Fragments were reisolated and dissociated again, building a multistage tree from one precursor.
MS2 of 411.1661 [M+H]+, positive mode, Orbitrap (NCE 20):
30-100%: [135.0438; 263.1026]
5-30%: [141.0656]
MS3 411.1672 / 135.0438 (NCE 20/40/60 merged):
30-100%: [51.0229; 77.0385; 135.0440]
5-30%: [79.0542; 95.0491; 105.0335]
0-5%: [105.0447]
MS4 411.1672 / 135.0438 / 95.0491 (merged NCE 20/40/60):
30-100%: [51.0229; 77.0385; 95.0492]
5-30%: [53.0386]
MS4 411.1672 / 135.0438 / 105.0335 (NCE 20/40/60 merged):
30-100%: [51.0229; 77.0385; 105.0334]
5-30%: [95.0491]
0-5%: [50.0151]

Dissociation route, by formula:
C21H23N4O5+, minus C13H16N4O3 gives C8H7O2+, minus C2O gives C6H7O+
C21H23N4O5+, minus C13H16N4O3 gives C8H7O2+, minus CH2O gives C7H5O+
- Anyone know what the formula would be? C21H22N4O5
- Classification: Amino acids, peptides, and analogues
- Molecular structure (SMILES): c12ccccc1NC(=O)CN2C(=O)NCCCC(=O)NCc1ccc2c(c1)OCO2
